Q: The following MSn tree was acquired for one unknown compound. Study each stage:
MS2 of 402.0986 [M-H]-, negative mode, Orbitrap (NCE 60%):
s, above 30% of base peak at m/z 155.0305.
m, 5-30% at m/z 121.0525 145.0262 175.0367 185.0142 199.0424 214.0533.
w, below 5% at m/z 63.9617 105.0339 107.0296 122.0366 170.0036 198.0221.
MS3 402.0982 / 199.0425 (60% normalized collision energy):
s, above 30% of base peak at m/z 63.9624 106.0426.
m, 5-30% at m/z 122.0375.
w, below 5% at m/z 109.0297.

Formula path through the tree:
C18H19F3NO4S-, minus C9H8F3NO gives C9H11O3S-
FORMULA	C18H20F3NO4S
SMILES	c1cc(C(F)(F)F)ccc1C(O)CNS(=O)(=O)c1ccc(OCC)c(C)c1
